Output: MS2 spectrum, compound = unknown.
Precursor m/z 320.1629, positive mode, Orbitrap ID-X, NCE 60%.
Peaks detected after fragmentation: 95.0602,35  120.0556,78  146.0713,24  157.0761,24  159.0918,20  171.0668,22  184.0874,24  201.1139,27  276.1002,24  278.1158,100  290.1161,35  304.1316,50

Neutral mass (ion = [M+H]+): 320.1629 - 1.0073 = 319.1556 Da.
Accurate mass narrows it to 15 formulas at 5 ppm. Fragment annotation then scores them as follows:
C14H18FN7O -0.2 ppm, 78%
C16H22ClN5 -2.3 ppm, 100%
C17H17N7 +3.4 ppm, 100%
C9H18F5N7 +3.9 ppm, 61%
Rather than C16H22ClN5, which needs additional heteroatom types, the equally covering C17H17N7 is selected (+3.4 ppm, RDBE 13).
Product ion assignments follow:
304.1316 C16H14N7+, loss of CH4
290.1161 C15H12N7+, loss of C2H6
278.1158 C14H12N7+, loss of C3H6
276.1002 C14H10N7+, loss of C3H8
171.0668 C9H7N4+, loss of C8H11N3
146.0713 C8H8N3+, loss of C9H10N4
120.0556 C6H6N3+, loss of C11H12N4
95.0602 C5H7N2+, loss of C12H11N5
Explained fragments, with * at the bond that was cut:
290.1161 *C(*)Cc1nc(N)ncc1-c1ccnc(Nc2ccncc2)n1
278.1158 *Cc1nc(N)ncc1-c1ccnc(Nc2ccncc2)n1
276.1002 *Cc1nc(N)ncc1-c1ccnc(Nc2ccncc2)n1
171.0668 *c1ccnc(Nc2ccncc2)n1
Final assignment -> Pik-iii, C17H17N7, Nc1ncc(-c2ccnc(Nc3ccncc3)n2)c(CC2CC2)n1
